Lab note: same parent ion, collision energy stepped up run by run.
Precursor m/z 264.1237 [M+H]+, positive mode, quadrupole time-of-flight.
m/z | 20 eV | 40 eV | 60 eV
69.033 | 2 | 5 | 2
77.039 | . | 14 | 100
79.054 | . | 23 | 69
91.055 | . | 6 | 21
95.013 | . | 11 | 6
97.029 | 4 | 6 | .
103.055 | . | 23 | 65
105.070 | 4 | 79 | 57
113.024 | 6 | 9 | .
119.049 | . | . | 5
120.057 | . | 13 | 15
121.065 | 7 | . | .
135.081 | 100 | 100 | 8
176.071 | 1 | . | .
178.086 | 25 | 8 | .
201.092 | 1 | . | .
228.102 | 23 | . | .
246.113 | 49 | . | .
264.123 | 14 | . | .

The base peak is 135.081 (C9H11O+) when the collision energy is low and 77.039 (C6H5+) when it is high.
Neutral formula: C14H17NO4. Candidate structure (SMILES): COc1ccccc1CCNC(=O)C1(C(=O)O)CC1.
